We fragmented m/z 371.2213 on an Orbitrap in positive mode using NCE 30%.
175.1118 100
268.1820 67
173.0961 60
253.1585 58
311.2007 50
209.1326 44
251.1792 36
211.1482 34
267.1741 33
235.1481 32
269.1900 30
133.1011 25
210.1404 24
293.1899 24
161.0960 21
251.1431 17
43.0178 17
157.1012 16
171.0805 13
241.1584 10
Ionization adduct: [M+H]+
Empirical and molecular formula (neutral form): C23H30O4
Can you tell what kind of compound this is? Steroids and steroid derivatives / Pregnane steroids
Substructures: ester, ketone, steroid-type tetracycle
Library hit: Nomegestrol acetate
Annotated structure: CC(=O)OC1(C(C)=O)CCC2C3C=C(C)C4=CC(=O)CCC4C3CCC21C
